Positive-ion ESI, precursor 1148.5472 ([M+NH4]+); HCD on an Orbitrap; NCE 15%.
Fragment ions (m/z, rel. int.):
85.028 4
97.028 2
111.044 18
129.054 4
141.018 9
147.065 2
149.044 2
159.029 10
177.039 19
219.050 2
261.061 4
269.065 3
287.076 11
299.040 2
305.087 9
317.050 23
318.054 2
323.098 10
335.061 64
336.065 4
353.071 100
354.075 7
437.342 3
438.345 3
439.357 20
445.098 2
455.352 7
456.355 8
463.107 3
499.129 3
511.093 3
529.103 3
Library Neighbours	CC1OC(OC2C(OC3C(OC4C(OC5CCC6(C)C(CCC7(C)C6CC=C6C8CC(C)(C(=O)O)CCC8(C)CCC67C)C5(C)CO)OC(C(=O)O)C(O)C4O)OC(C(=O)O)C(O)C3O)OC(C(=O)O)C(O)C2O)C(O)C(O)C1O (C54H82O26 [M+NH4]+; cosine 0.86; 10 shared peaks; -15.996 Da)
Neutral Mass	1130.5145
Formula	C54H82O25
Fragments	455.352 C30H47O3+; 439.357 C30H47O2+; 323.098 C12H19O10+; 305.087 C12H17O9+; 287.076 C12H15O8+; 261.061 C10H13O8+; 129.054 C6H9O3+; 111.044 C6H7O2+
Rdbe	14
Smiles	CC1OC(OC2C(OC3C(OC4C(OC5CCC6(C)C(CCC7(C)C6CC=C6C8CC(C)(C(=O)O)CCC8(C)CCC67C)C5(C)C)OC(C(=O)O)C(O)C4O)OC(C(=O)O)C(O)C3O)OC(C(=O)O)C(O)C2O)C(O)C(O)C1O
